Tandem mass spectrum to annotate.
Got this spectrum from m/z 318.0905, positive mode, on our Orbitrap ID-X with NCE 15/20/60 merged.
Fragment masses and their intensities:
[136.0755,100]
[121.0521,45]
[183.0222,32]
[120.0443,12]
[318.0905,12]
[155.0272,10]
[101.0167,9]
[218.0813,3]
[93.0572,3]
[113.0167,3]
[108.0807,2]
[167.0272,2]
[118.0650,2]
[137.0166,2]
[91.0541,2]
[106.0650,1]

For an [M+H]+ ion, the uncharged species has mass 318.0905 - 1.0073 = 317.0832 Da.
Q: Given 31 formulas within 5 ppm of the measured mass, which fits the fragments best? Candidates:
C15H15N3O3S -0.6 ppm, 100%
C10H16ClN7OS +2.1 ppm, 100%
C9H16N7O2PS +2.7 ppm, 100%
Equal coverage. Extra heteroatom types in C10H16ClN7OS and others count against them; C15H15N3O3S stands (-0.6 ppm, RDBE 10).
Breaking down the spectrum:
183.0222 C7H7N2O2S+, loss of C8H9NO
155.0272 C6H7N2OS+, loss of C9H9NO2
136.0755 C8H10NO+, loss of C7H6N2O2S
121.0521 C7H7NO+, loss of C8H9N2O2S
120.0443 C7H6NO+, loss of C8H10N2O2S
101.0167 C3H5N2S+, loss of C12H11NO3
Substructure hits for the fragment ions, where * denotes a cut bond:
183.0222 *C(=O)CC(*)C(=O)Nc1nccs1
136.0755 *CN(*)c1ccccc1OC
121.0521 *N(*)c1ccccc1OC
120.0443 *N(*)c1ccccc1OC
What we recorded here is 1-(2-methoxyphenyl)-5-oxo-N-(1,3-thiazol-2-yl)-3-pyrrolidinecarboxamide, with formula C15H15N3O3S and SMILES COc1ccccc1N1CC(C(=O)Nc2nccs2)CC1=O.
